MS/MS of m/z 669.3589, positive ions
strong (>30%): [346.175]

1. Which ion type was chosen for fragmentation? [2M+Na]+
2. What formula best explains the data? C16H25N3O4
3. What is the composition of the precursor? C32H50N6NaO8+
4. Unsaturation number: 6
5. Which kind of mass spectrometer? Bruker timsTOF Pro 2
6. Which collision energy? 20 eV
7. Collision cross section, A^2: 251.3
